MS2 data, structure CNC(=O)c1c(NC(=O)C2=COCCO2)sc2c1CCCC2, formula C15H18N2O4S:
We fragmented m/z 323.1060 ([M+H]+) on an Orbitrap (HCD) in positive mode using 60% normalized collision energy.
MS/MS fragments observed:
strong (>30%): 113.0232
medium (5-30%): 206.0272 292.0645 208.0430 192.0479 236.0744
weak (<5%): 180.0479
